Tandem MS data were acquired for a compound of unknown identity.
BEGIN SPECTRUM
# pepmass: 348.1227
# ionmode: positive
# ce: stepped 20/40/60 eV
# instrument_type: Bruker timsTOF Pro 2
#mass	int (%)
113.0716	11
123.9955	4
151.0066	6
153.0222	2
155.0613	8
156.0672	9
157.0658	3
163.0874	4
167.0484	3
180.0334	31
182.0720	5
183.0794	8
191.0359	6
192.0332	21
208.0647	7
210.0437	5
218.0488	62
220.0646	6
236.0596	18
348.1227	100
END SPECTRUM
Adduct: [M+H]+
Formula: C16H18ClN5O2
Rdbe: 10
Name: 5-chloro-6-[(3R,4R)-3-[(1-ethyl-1H-pyrazol-4-yl)oxy]-4-hydroxypyrrolidin-1-yl]-2-methylpyridine-3-carbonitrile
Smiles: CCn1cc(OC2CN(c3nc(C)c(C#N)cc3Cl)CC2O)cn1
